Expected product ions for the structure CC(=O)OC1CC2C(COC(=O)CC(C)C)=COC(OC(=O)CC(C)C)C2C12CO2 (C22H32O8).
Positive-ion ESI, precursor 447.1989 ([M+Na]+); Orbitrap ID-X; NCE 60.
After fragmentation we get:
+++ >30%:
105.0696 [C8H9+] / 57.0697 [C4H9+]
++ 5-30%:
79.0539 [C6H7+]
